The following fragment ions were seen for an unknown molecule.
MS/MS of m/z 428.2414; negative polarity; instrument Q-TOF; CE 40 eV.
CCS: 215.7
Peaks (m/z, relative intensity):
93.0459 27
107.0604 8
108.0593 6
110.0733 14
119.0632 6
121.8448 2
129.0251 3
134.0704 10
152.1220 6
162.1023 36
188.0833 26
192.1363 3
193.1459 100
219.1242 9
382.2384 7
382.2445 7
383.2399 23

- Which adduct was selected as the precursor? [M+HCOO]-
- Calc. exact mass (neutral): 383.2434
- Precursor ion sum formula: C21H30N7O3-
- Formula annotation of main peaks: 193.1459 C10H17N4-; 188.0833 C10H10N3O-; 93.0459 C5H5N2-
- What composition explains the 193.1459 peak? C10H17N4-
- Loss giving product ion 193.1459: C11H13N3O3
- Which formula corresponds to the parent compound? C20H29N7O
- how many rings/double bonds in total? 10
- Which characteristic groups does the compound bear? urea; pyridine; piperidine; pyrrolidine; pyrazole
- Which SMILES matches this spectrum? Cc1cc(N2CCCC(NC(=O)NC3CCN(c4ccccn4)C3)C2)n(C)n1
